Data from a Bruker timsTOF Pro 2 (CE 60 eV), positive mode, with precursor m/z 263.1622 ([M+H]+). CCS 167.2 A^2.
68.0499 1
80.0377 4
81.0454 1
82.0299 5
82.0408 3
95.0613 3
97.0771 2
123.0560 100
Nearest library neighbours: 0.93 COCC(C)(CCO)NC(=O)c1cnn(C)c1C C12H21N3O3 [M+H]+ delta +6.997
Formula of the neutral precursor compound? C12H18N6O
RDBE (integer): 7
Title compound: 1,3-dimethyl-N-{[4-(propan-2-yl)-4H-1,2,4-triazol-3-yl]methyl}-1H-pyrazole-5-carboxamide
Inferred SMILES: Cc1cc(C(=O)NCc2nncn2C(C)C)n(C)n1
